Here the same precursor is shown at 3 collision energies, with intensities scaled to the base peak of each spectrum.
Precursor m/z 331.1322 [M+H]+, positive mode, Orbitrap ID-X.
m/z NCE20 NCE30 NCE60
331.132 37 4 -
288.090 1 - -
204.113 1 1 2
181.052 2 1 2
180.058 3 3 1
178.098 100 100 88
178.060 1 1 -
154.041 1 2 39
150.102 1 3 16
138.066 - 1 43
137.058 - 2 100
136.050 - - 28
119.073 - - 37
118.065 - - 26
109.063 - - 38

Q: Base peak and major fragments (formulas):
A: 178.098 C9H12N3O+, 154.041 C8H9ClN+, 150.102 C8H12N3+, 138.066 C6H8N3O+, 136.050 C6H6N3O+, 119.073 C8H9N+, 118.065 C8H8N+, 109.063 C5H7N3+
Q: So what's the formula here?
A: C17H19ClN4O
Q: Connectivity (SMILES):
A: c1cn(C2CC2)c(=O)c(N2CCN(c3ccccc3Cl)CC2)n1
